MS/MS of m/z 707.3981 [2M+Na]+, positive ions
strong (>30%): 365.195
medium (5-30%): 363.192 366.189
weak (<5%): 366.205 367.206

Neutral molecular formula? C19H26N4O2. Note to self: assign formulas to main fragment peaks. 365.195 C19H26N4NaO2+. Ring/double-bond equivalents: 9. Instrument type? Bruker timsTOF Pro 2. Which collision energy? stepped 20/40/60 eV. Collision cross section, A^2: 271.1.
